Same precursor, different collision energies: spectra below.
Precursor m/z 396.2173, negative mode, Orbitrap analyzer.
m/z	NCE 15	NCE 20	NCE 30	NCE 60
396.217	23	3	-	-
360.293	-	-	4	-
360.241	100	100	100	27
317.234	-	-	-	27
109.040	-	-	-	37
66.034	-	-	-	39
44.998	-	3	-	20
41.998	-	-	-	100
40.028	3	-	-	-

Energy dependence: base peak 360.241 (C19H30N5O2-) at low CE -> 41.998 (CNO-) at high CE.
Q: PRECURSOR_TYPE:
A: [M+Cl]-
Q: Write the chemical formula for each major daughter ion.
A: 360.241 C19H30N5O2-; 317.234 C18H29N4O-; 109.040 C5H5N2O-; 66.034 C4H4N-; 41.998 CNO-
Q: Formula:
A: C19H31N5O2
Q: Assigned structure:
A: CN1CCC(N2CCC(CCNC(=O)c3ccc(C(N)=O)[nH]3)CC2)CC1
